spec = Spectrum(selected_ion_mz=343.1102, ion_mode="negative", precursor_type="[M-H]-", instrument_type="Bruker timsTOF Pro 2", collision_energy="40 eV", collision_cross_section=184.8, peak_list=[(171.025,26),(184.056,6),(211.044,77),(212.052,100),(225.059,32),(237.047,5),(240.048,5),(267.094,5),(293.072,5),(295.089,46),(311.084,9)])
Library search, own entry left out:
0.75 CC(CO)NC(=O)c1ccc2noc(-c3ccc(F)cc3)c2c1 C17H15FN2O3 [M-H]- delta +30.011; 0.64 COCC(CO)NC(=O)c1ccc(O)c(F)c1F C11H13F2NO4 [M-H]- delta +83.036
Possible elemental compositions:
C18H17FN2O4 (+0.7 ppm), C15H30Cl2S2 (+2.6 ppm), C17H22ClFO4 (-4.6 ppm), C9H22FN6O3PS (-6.1 ppm); 83 CHNOPSFCl formulas within 10 ppm
State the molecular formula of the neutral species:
C18H17FN2O4
Structure, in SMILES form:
CC(CO)(CO)NC(=O)c1ccc2noc(-c3ccc(F)cc3)c2c1
